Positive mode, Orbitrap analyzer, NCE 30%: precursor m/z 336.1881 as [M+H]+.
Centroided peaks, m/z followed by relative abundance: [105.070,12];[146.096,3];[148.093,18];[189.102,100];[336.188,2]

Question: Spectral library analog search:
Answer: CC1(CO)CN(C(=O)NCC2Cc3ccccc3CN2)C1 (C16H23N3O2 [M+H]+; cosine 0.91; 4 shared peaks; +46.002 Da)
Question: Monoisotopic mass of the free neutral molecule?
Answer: 335.1809
Question: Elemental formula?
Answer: C18H23F2N3O
Question: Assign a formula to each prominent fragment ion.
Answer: 189.102 C11H13N2O+, 148.093 C7H12F2N+, 146.096 C10H12N+, 105.070 C8H9+
Question: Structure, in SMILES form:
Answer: O=C(NCC1Cc2ccccc2CN1)N1CCC2(CC1)CC2(F)F
